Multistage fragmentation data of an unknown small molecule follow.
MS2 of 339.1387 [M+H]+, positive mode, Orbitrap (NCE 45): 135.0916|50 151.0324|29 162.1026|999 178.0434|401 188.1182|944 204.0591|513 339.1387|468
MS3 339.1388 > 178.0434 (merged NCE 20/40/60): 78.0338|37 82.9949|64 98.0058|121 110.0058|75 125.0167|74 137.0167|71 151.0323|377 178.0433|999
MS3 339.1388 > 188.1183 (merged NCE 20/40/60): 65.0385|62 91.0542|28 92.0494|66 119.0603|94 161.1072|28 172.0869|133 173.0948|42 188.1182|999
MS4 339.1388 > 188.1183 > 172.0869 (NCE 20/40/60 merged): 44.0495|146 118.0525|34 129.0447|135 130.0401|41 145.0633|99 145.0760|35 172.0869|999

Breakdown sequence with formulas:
C17H19N6S+ -(C9H11N3)-> C8H8N3S+
C17H19N6S+ -(C6H5N3S)-> C11H14N3+ -(CH4)-> C10H10N3+
{"formula": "C17H18N6S", "smiles": "c1cc2sc(N3CCN(c4ncnc5c4CCC5)CC3)nc2cn1"}
